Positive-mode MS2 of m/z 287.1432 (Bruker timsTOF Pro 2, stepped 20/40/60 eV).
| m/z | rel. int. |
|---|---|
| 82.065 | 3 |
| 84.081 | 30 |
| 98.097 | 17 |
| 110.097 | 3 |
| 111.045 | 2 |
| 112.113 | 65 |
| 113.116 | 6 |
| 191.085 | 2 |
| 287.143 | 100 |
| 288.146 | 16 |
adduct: [M+H]+
formula: C13H22N2O3S
groups: tertiary amine; sulfonamide; pyrrolidine; furan
smiles: CCN1CCCC1CNS(=O)(=O)c1cc(C)oc1C
